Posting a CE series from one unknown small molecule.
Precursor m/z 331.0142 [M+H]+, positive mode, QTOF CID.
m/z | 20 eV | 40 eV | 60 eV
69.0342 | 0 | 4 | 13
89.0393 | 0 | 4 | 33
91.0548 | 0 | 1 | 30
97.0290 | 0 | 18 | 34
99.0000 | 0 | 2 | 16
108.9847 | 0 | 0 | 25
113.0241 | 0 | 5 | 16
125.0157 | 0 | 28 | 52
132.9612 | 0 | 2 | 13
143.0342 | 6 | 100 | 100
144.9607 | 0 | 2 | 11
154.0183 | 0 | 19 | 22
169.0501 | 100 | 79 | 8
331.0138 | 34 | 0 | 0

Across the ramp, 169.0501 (C8H9O4+) is the base peak at the low end and 143.0342 (C6H7O4+) at the high end.
- Predicted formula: C14H12Cl2O5
- What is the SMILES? O=c1cc(CO)occ1OCCOc1cc(Cl)ccc1Cl
